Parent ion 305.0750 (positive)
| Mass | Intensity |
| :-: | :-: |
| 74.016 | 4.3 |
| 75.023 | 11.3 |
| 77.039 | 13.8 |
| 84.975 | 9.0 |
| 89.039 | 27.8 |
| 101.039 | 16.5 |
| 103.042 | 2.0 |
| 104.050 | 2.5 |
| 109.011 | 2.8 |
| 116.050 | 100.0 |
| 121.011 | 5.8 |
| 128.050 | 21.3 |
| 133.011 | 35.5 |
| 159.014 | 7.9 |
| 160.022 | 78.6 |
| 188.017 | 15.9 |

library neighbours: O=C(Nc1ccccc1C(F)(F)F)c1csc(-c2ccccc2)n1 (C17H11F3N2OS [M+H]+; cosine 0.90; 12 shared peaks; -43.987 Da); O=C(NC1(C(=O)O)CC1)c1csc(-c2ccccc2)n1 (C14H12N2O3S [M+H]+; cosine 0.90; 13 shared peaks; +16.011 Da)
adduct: [M+H]+
candidate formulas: C18H12N2OS (+2.3 ppm), C17H17ClOS (-3.8 ppm), C12H15Cl2FN4 (+6.4 ppm); 67 CHNOPSFCl formulas within 10 ppm
formula: C18H12N2OS
name: N-(3-ethynylphenyl)-2-phenyl-1,3-thiazole-4-carboxamide
smiles: C#Cc1cccc(NC(=O)c2csc(-c3ccccc3)n2)c1
instrument: Bruker timsTOF Pro 2
collision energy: 60 eV
ccs: 173.8
